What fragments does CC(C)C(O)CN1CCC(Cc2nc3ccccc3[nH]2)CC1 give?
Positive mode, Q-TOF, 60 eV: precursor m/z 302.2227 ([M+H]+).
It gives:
132.069:100 145.077:86 131.061:57 171.092:32 169.077:31 199.124:29 183.092:19 92.050:18 96.081:18 156.069:18 157.076:15 185.108:9 184.099:8 82.066:7 104.050:6 94.066:6 119.061:5 80.050:4 158.084:4 197.109:3
